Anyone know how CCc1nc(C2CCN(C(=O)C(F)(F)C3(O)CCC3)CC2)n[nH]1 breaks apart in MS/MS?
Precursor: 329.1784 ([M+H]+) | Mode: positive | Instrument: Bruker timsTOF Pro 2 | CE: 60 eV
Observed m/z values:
(92.0507, 38.4), (98.0724, 18.2) "C4H8N3+", (110.0725, 19.4), (124.0881, 57.0), (135.0801, 20.1), (136.0879, 96.7),
(146.0977, 17.1) "C7H13FNO+", (148.0881, 63.2), (149.0944, 46.6), (150.1029, 24.3) "C8H12N3+", (162.1034, 18.1), (164.1194, 100.0)
Collision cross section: 169.4
